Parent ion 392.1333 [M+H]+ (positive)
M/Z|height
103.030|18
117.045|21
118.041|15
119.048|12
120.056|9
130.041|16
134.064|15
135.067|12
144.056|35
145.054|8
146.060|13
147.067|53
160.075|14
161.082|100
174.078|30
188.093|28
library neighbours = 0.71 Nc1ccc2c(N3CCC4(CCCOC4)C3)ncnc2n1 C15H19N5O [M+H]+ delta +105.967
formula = C18H16F3N5O2
precursor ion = C18H17F3N5O2+
fragments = 174.078 C8H8N5+; 161.082 C8H9N4+; 147.067 C7H7N4+
groups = benzene ring; pyridine; morpholine; pyrimidine; trifluoromethyl
smiles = c12ccc(N)nc1ncnc2N1CCOC(c2cccc(OC(F)(F)F)c2)C1
name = 4-{2-[3-(trifluoromethoxy)phenyl]morpholin-4-yl}pyrido[2,3-d]pyrimidin-7-amine
instrument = Bruker timsTOF Pro 2
collision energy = 60 eV
ccs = 186.5
